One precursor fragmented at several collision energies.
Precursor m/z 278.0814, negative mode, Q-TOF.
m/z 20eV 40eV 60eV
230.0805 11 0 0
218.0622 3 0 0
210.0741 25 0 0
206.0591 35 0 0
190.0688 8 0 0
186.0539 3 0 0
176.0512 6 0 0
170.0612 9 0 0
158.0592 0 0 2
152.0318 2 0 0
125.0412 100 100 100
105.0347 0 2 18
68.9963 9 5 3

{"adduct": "[M-H]-", "formula": "C12H13F4NO2", "smiles": "N(CC(F)(F)F)C(=O)C(C)Oc1cc(C)ccc1F"}
